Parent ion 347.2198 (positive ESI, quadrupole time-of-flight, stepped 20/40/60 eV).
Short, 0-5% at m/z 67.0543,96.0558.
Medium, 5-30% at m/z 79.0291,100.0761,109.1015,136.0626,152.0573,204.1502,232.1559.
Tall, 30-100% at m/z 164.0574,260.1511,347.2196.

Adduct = [M+H]+
Neutral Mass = 346.2117
Formula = C17H26N6O2
Rdbe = 8
Smiles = O=c1[nH]nc2ccc(NCC3(CN4CCOCC4)CCCCC3)nn12
